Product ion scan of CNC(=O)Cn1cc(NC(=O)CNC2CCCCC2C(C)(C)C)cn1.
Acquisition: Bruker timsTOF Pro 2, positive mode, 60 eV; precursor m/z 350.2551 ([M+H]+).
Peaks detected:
96.056|100 (C4H6N3+)
155.094|18 (C6H11N4O+)
69.045|11 (C3H5N2+)
83.086|11 (C6H11+)
84.056|4 (C3H6N3+)
124.051|3 (C5H6N3O+)
136.052|3 (C6H6N3O+)
CCS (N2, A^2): 188.4
